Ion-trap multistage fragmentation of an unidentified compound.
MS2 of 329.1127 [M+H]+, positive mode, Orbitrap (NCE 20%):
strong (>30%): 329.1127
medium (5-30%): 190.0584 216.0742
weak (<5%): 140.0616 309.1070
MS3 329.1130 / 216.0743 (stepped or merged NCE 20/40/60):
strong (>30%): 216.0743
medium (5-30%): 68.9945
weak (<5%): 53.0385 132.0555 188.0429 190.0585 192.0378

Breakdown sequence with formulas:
C13H13F4N6+, minus C4H4FN3 gives C9H9F3N3+
Predicted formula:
C13H12F4N6
Structure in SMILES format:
Fc1cncnc1N1CCN(c2ccc(C(F)(F)F)nn2)CC1
What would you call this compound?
3-[4-(5-Fluoropyrimidin-4-yl)piperazin-1-yl]-6-(trifluoromethyl)pyridazine
